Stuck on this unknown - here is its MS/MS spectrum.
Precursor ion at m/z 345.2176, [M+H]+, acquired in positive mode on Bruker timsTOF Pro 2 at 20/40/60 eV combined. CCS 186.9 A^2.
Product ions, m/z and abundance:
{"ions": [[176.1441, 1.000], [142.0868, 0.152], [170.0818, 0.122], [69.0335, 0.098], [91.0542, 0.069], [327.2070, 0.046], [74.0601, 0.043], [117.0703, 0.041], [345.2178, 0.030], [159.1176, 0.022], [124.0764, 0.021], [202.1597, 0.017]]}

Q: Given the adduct [M+H]+, what is the neutral mass? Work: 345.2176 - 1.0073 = 344.2103 Da.
My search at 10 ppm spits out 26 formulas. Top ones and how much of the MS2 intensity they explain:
C20H28N2O3 +1.0 ppm, 100%
C13H28N8OS -1.0 ppm, 99%
C17H29FN2O4 -2.4 ppm, 92%
C14H29N6O2P +4.0 ppm, 100%
C13H25FN8O2 +5.4 ppm, 92%
Tie-break: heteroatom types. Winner C20H28N2O3 (+1.0 ppm, RDBE 8); runner-up C14H29N6O2P needs more element kinds.
Explaining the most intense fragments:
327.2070 C20H27N2O2+, loss of water (H2O)
176.1441 C12H18N+, loss of C8H11NO3
170.0818 C8H12NO3+, loss of C12H17N
142.0868 C7H12NO2+, loss of C13H17NO
91.0542 C7H7+, loss of C13H22N2O3; benzyl/tropylium
74.0601 C3H8NO+, loss of C17H21NO2
69.0335 C4H5O+, loss of C16H24N2O2
Substructures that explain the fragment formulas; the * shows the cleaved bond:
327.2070 *C(C)C(NC(=O)C1CC1)C(=O)N1CC(c2ccccc2)C(C)(C)C1
176.1441 *N1CC(c2ccccc2)C(C)(C)C1
170.0818 *C(=O)C(NC(=O)C1CC1)C(C)O
142.0868 *C(NC(=O)C1CC1)C(C)O
Compound: CC(O)C(NC(=O)C1CC1)C(=O)N1CC(c2ccccc2)C(C)(C)C1; Formula: C20H28N2O3
